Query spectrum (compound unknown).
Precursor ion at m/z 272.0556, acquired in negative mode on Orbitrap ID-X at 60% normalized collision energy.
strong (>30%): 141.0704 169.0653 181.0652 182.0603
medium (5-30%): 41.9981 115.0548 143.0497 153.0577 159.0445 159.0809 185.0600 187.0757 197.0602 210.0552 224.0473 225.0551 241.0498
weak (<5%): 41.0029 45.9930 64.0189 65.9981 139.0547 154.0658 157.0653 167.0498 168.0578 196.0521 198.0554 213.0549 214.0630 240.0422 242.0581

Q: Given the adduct [M-H]-, what is the neutral mass? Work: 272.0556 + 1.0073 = 273.0629 Da.
Entry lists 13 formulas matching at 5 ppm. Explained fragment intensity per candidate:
C15H12FNOS +1.9 ppm, 71%
C14H11NO5 -3.1 ppm, 93%
C6H13ClFN5O4 -4.2 ppm, 92%
Parsimony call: C14H11NO5 (-3.1 ppm, RDBE 10) beats C6H13ClFN5O4, which covers the fragments equally but needs more heteroatom kinds.
Consistent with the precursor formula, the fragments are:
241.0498 C14H9O4-, loss of HNO
225.0551 C14H9O3-, loss of HNO2
224.0473 C14H8O3-, loss of H2NO2
197.0602 C13H9O2-, loss of CHNO3
185.0600 C12H9O2-, loss of C2HNO3
181.0652 C13H9O-, loss of CHNO4
169.0653 C12H9O-, loss of C2HNO4
Fragment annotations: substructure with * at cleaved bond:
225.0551 *c1cc(C(=O)c2ccc(C)cc2)cc(O)c1O
Output: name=Tolcapone; formula=C14H11NO5; smiles=c1c(C(=O)c2ccc(C)cc2)cc([N+](=O)[O-])c(O)c1O
Which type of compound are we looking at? Benzophenones
